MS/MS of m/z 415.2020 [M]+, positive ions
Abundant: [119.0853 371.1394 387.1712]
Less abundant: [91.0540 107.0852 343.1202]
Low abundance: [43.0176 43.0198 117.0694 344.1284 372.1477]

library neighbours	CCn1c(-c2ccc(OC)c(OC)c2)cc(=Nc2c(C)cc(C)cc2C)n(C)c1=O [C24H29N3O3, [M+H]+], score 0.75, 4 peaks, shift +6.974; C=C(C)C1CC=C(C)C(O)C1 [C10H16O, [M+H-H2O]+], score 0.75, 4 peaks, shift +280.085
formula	C26H27N2O3+
smiles	CCOC(=O)c1ccccc1-c1c2ccc(=[N+](C)C)cc-2oc2cc(N(C)C)ccc12
name	tetramethylrhodamine ethyl ester(1+)
instrument	Orbitrap ID-X
collision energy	NCE 60
